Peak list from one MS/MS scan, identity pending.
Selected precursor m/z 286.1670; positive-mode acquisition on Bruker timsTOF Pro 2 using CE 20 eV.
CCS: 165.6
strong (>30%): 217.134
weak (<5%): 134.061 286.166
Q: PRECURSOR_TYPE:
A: [M+H]+
Q: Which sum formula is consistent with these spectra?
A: C15H19N5O
Q: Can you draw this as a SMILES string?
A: NC(=O)c1cccc(CN2CCCCC2c2nc[nH]n2)c1
